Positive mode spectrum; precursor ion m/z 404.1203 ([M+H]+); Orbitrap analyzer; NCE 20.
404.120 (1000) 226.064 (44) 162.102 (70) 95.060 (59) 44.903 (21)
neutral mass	403.1137
formula	C18H21N5O2S2
fragments	226.064 C9H12N3O2S+; 162.102 C9H12N3+; 95.060 C5H7N2+
smiles	CCn1nccc1-c1csc(S(=O)(=O)N2CCN(c3ccccn3)CC2)c1
name	1-{[4-(1-ETHYL-1H-PYRAZOL-5-YL)THIOPHEN-2-YL]SULFONYL}-4-(PYRIDIN-2-YL)PIPERAZINE
